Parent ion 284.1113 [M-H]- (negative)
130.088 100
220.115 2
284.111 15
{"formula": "C14H17F2NO3", "fragments": "130.088 C6H12NO2-", "smiles": "CCC(C)C(NC(=O)Cc1ccc(F)cc1F)C(=O)O", "name": "(2S,3S)-2-[2-(2,4-difluorophenyl)acetamido]-3-methylpentanoic acid", "instrument": "Bruker timsTOF Pro 2", "collision_energy": "20 eV", "ccs": "167.9"}
